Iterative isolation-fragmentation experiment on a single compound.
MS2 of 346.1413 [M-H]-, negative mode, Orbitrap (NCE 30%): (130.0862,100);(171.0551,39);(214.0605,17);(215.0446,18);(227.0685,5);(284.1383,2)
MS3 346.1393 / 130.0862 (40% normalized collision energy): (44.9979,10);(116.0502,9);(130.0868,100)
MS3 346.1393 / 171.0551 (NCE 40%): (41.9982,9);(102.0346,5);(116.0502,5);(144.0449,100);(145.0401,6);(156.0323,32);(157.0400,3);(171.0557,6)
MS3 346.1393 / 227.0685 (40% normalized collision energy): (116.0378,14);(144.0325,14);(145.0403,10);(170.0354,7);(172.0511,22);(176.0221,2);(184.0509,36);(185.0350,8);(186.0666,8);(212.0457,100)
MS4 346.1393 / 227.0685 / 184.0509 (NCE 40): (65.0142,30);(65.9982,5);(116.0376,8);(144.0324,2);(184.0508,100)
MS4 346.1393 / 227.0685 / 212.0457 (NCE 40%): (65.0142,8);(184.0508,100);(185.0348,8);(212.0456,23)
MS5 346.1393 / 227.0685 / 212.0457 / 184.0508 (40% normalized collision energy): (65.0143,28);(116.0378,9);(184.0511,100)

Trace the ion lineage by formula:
C17H20N3O5-, minus C7H13NO4 gives C10H7N2O-
formula: C17H21N3O5
class: Carboxylic acids and derivatives
name: EiM07-17663
smiles: [nH]1c(=O)n(C(C)C(=O)NC(C(=O)O)C(C)CC)c(=O)c2ccccc12
